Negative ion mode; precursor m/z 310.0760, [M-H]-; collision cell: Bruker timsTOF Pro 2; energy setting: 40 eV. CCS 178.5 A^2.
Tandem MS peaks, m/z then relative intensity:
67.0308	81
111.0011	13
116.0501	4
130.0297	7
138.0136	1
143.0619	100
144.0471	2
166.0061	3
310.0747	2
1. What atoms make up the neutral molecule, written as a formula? C17H14ClN3O
2. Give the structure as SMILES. c1cc(Cl)ccc1CNC(=O)c1cccc(-n2cccn2)c1
